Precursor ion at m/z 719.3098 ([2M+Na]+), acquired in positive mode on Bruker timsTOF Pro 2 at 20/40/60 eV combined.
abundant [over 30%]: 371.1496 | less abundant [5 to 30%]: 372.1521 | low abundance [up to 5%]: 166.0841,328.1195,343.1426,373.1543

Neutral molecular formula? C17H21FN4O3. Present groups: amide; methoxy; benzene ring; pyrrolidine; aryl fluoride. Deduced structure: C1C(OC)CN(C(=O)c2cn(-c3cc(C)cc(F)c3)nn2)C1COC.
